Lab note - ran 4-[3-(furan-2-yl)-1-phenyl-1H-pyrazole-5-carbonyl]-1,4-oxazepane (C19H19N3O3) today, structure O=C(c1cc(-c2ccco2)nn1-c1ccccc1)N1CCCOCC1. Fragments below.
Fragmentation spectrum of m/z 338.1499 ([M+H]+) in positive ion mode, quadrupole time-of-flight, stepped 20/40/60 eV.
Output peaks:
peak_list = [(106.0290, 4), (127.0546, 4), (128.0616, 3), (129.0712, 2), (154.0658, 9), (155.0612, 4, "C10H7N2+"), (179.0611, 8, "C12H7N2+"), (180.0672, 5), (181.0758, 4, "C12H9N2+"), (208.0629, 2, "C13H8N2O+"), (237.0664, 100, "C14H9N2O2+"), (338.1508, 48, "C19H20N3O3+")]
Collision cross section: 261.4
